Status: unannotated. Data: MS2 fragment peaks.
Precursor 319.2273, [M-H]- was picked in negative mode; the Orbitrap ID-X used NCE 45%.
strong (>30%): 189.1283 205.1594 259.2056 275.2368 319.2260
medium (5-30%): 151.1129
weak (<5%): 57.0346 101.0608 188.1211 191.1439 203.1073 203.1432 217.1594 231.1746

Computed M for [M-H]-: 319.2273 + 1.0073 = 320.2346
Of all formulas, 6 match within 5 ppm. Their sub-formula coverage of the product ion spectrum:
C14H33N4O2P +1.4 ppm, 59%
C20H32O3 -1.8 ppm, 100%
C13H29FN6O2 +3.0 ppm, 80%
Selected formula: C20H32O3 (error -1.8 ppm, RDBE 5).
Sub-formulas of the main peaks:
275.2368 C19H31O-, loss of carbon dioxide (CO2)
259.2056 C18H27O-, loss of acetic acid (C2H4O2)
217.1594 C15H21O-, loss of C5H10O2
205.1594 C14H21O-, loss of C6H10O2
191.1439 C13H19O-, loss of C7H12O2
189.1283 C13H17O-, loss of C7H14O2
151.1129 C10H15O-, loss of C10H16O2
Fragment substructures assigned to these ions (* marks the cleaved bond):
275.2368 *CC(C)CCC1C(C)=CC(=O)C2C(C)(C)CCCC12C
259.2056 *C(C)CCC1C(C)=CC(=O)C2C(C)(C)CCCC12C
217.1594 *CC1C(C)=CC(=O)C2C(C)(C)CCCC12C
205.1594 *C1C(C)=CC(=O)C2C(C)(C)CCCC12C
Hit: 6-Oxocativic acid, C20H32O3, CC1=CC(=O)C2C(C)(C)CCCC2(C)C1CCC(C)CC(=O)O
